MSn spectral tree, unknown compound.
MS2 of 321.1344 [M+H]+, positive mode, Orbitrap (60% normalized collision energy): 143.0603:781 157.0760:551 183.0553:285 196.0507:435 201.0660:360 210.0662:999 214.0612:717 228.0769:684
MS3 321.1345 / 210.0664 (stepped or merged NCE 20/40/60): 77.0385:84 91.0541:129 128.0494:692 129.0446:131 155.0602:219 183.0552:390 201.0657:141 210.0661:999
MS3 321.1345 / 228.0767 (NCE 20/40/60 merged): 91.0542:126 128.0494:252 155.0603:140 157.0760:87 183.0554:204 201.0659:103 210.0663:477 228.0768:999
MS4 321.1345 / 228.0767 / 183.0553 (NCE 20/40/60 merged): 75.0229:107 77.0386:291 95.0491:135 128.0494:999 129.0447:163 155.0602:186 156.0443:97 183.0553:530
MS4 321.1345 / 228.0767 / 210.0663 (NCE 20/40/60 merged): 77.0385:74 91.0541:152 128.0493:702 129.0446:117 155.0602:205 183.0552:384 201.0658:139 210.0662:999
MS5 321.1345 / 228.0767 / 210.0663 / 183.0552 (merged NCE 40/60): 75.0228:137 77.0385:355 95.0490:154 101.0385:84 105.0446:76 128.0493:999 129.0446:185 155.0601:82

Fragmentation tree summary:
C18H17N4O2+, minus C6H9NO gives C12H8N3O+
C18H17N4O2+, minus C6H7N gives C12H10N3O2+, minus CH3NO gives C11H7N2O+
C18H17N4O2+, minus C6H7N gives C12H10N3O2+, minus H2O gives C12H8N3O+, minus CHN gives C11H7N2O+
Provide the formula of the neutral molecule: C18H16N4O2. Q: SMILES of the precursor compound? n1c[nH]c(C(=O)Nc2ccc(C)cc2)c1C(=O)Nc1ccccc1.
